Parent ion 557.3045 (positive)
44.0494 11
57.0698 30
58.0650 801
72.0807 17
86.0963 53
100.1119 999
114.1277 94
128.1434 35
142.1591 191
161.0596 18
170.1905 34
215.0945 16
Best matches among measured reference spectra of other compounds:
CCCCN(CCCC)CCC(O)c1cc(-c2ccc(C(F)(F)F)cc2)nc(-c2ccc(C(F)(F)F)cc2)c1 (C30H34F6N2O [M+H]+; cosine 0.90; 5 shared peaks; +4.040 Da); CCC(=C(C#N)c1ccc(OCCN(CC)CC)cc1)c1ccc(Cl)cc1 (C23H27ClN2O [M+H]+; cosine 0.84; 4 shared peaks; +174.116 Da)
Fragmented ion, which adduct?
[M+H]+
Mass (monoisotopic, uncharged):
556.2971
Proposed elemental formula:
C31H44N2O5S
Ion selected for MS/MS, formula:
C31H45N2O5S+
Which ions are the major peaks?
142.1591 C9H20N+, 128.1434 C8H18N+, 114.1277 C7H16N+, 100.1119 C6H14N+, 86.0963 C5H12N+
Title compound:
Dronedarone
Compound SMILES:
CCCCc1oc2ccc(NS(C)(=O)=O)cc2c1C(=O)c1ccc(OCCCN(CCCC)CCCC)cc1
MS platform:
Orbitrap ID-X
CE:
NCE 60%
